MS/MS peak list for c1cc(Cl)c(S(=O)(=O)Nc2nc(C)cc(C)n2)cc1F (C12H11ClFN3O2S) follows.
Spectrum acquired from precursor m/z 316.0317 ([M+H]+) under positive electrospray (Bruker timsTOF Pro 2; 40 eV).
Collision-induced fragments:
83.061, 4 | 95.061, 22 | 96.069, 44 | 107.061, 3 C6H7N2+ | 123.080, 100 |
128.991, 19 C6H3ClF+ | 156.997, 7 | 186.034, 4 C6H8N3O2S+ | 215.086, 3 | 316.032, 3 C12H12ClFN3O2S+
CCS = 162.0
